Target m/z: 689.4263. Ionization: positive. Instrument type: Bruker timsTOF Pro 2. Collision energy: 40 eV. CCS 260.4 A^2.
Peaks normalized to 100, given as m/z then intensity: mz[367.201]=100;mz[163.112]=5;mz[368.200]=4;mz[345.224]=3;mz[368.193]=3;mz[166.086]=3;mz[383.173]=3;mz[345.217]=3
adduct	[2M+H]+
formula	C20H28N2O3
fragments	166.086 C9H12NO2+, 163.112 C11H15O+
smiles	CC(C)Oc1ccc(C(C)NC(=O)N2CC3C4CCC(O4)C3C2)cc1
name	N-{1-[4-(propan-2-yloxy)phenyl]ethyl}-10-oxa-4-azatricyclo[5.2.1.0,2,6]decane-4-carboxamide
